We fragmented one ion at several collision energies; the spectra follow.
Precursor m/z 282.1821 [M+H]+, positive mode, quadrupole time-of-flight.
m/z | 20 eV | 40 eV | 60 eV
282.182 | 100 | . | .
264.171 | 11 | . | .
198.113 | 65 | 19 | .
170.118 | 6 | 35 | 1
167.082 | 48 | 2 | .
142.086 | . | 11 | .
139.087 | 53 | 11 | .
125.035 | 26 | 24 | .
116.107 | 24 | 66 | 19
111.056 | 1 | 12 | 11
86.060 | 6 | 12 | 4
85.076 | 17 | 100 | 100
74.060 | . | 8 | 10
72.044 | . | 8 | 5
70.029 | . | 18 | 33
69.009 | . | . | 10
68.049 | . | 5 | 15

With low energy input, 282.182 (C14H24N3O3+) is the prominent product ion; with high energy input, 85.076 (C4H9N2+) is.
{"fragments": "264.171 C14H22N3O2+, 170.118 C9H16NO2+, 167.082 C8H11N2O2+, 142.086 C7H12NO2+, 139.087 C7H11N2O+, 125.035 C5H5N2O2+, 116.107 C6H14NO+, 111.056 C5H7N2O+", "formula": "C14H23N3O3", "smiles": "n1c(CCC)noc1CCC(=O)N1CCOC(CC)C1"}
